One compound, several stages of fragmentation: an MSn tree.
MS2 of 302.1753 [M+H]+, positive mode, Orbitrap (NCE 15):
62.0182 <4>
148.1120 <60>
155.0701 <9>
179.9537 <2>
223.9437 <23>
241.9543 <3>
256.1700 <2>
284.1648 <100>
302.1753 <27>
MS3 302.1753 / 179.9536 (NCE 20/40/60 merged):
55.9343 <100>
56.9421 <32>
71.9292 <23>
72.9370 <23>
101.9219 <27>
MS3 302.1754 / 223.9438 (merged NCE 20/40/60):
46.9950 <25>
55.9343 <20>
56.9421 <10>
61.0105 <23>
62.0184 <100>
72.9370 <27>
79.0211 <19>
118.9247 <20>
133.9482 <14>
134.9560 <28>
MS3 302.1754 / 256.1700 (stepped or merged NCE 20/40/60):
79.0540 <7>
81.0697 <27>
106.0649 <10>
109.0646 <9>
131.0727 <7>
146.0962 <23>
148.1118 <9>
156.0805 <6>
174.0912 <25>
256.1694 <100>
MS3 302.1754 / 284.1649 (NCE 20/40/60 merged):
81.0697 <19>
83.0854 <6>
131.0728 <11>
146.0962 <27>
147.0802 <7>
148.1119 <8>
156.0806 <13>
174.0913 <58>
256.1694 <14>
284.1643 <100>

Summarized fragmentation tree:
C18H24NO3+, minus CH2O2 gives C17H22NO+
C18H24NO3+, minus H2O gives C18H22NO2+
1. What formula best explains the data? C18H23NO3
2. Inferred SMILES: O=C(O)C1CCCCC1C(=O)Nc1cccc2c1CCCC2
